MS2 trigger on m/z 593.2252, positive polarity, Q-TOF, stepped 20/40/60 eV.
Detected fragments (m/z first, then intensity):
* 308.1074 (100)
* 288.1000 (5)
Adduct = [2M+Na]+
Neutral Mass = 285.1176
Formula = C14H17F2NO3
